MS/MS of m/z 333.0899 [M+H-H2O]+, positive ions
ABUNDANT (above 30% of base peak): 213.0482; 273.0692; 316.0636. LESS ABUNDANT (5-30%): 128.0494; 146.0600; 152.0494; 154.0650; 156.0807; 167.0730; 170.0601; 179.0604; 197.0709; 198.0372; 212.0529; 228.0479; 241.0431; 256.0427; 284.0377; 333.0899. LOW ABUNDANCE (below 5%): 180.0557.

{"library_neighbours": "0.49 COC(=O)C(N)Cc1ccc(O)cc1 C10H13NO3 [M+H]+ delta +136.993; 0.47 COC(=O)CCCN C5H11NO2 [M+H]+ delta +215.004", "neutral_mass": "350.0936", "candidate_formulas": "C16H18N2O5S (-1.3 ppm), C10H21Cl2FN4O4 (+2.3 ppm), C9H21ClFN4O5P (+2.8 ppm), C24H14O3 (-3.2 ppm); 56 CHNOPSFCl formulas within 5 ppm", "formula": "C16H18N2O5S", "groups": "ester; amide; methoxy; benzene ring; thiazole", "smiles": "c1cc(OCC(=O)Nc2nc(CC(=O)OCC)cs2)ccc1OC", "instrument": "Orbitrap ID-X, MSn scans merged into one pseudo-MS2", "collision_energy": "merged NCE 15/20/40/60"}
